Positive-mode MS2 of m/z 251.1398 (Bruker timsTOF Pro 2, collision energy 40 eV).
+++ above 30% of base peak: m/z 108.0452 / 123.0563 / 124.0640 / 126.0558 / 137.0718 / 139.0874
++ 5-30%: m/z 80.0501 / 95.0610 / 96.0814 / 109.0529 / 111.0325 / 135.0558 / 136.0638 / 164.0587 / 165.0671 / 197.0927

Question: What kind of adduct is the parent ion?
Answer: [M+H]+
Question: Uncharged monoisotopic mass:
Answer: 250.1317
Question: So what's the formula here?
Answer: C13H18N2O3
Question: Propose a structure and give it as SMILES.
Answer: COc1ccc(N(C)C(=O)COCC2CC2)cn1
